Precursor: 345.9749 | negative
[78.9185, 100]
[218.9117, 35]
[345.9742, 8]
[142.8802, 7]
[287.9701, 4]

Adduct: [M-H]-
Neutral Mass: 346.9827
Formula: C12H14BrNO4S
Precursor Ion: C12H13BrNO4S-
Fragments: 287.9701 C10H11BrNO2S-; 218.9117 C6H4BrO2S-; 78.9185 Br-
Groups: carboxylic acid; sulfonamide; benzene ring; aryl bromide
Name: 2-[N-(cyclopropylmethyl)-2-bromobenzenesulfonamido]acetic acid
Smiles: O=C(O)CN(CC1CC1)S(=O)(=O)c1ccccc1Br
Instrument: Bruker timsTOF Pro 2
Collision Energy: stepped 20/40/60 eV
Ccs: 244.5
